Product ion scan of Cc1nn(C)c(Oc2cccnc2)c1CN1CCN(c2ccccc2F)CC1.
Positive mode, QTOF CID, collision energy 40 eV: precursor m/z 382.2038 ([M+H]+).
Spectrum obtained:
strong (>30%): 202.0981
medium (5-30%): 130.0658 131.0733 159.0675 161.0714 174.1034 175.0884
weak (<5%): 158.0607
CCS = 189.0
